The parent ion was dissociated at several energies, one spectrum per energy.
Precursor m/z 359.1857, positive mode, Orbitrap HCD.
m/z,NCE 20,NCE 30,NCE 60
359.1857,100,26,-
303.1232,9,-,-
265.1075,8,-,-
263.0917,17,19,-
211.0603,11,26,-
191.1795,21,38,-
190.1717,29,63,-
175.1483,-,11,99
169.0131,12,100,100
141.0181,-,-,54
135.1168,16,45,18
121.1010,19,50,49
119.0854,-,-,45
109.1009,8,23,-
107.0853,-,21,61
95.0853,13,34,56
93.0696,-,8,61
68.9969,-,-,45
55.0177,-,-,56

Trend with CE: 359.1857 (C21H27O5+) dominant early, 169.0131 (C7H5O5+) dominant late.
adduct: [M+H-H2O]+
fragments: 263.0917 C14H15O5+, 211.0603 C10H11O5+, 191.1795 C14H23+, 190.1717 C14H22+, 175.1483 C13H19+, 169.0131 C7H5O5+, 141.0181 C6H5O4+, 135.1168 C10H15+
formula: C21H28O6
smiles: C12Cc3c(oc(C(=O)O)cc3=O)OC1(C)CCC1C(C)(C)C(O)CCC21C
